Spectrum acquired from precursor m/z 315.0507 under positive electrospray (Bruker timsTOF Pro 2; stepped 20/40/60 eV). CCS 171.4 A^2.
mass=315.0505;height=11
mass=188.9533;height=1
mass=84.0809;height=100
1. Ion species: [M+H]+
2. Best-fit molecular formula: C13H16BrFN2O
3. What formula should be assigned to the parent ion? C13H17BrFN2O+
4. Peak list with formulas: 84.0809 C5H10N+
5. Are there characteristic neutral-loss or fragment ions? 84.0809 = tetrahydropyridinium (piperidine type)
6. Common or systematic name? N-[(3-bromo-5-fluorophenyl)methyl]piperidine-2-carboxamide
7. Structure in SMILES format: O=C(NCc1cc(F)cc(Br)c1)C1CCCCN1
